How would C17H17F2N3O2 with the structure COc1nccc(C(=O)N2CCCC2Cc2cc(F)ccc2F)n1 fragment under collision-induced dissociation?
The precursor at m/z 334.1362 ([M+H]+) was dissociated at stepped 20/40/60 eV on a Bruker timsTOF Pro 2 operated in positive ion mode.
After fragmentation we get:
High: 334.1367, 127.0366
Mid: 166.0621, 153.0521, 111.0559, 110.0478, 109.0404
Low: 316.1264, 196.0945, 181.0836, 154.0610, 133.0457
CCS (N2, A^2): 168.7
